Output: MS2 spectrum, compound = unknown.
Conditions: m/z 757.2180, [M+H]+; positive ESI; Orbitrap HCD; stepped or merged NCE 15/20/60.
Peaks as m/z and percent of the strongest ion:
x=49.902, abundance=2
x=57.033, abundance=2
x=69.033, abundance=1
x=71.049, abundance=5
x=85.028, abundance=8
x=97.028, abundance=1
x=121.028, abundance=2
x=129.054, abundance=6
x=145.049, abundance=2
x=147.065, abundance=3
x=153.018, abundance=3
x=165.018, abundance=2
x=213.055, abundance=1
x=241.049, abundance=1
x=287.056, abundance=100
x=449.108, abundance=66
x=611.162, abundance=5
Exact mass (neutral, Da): 756.2113
Precursor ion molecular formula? C33H41O20+
Main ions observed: 611.162 C27H31O16+; 449.108 C21H21O11+; 287.056 C15H11O6+; 129.054 C6H9O3+; 85.028 C4H5O2+
m/z 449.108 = C21H21O11+
What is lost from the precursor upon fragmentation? C6H10O4 (an anhydro-deoxyhexose) to 611.162
What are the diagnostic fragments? 153.018 = flavonoid A-ring RDA ion (1,3A+)
Best-fit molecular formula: C33H40O20
Unsaturation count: 14
What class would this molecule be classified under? Flavonoids / Flavonoid glycosides
Biosynthetic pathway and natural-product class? Shikimates and Phenylpropanoids / Flavonoids
Functional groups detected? phenol; alcohol; glycoside; benzene ring
Molecule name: Kaempferol 3-O-neohesperidoside 7-O-glucoside
Assigned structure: CC1OC(OC2C(Oc3c(-c4ccc(O)cc4)oc4cc(OC5OC(CO)C(O)C(O)C5O)cc(O)c4c3=O)OC(CO)C(O)C2O)C(O)C(O)C1O
Reported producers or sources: Blackstonia perfoliata, Allium ursinum, Allium neapolitanum
